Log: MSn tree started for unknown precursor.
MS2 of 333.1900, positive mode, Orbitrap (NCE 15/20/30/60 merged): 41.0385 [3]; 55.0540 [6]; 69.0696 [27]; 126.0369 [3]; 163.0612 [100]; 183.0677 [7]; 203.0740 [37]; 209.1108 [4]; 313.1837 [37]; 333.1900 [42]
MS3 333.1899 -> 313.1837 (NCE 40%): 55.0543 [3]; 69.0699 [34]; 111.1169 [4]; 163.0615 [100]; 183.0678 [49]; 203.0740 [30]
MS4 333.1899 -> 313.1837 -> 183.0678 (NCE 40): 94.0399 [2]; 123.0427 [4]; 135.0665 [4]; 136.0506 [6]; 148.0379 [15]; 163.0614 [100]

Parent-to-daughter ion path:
C15H24F3N4O+ -(FH)-> C15H23F2N4O+ -(C8H15F)-> C7H8FN4O+
1. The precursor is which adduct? [M+H]+
2. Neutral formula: C15H23F3N4O
3. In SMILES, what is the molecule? CC(C1CCCCC1)N(C)C(=O)Nc1cn(C)nc1C(F)(F)F
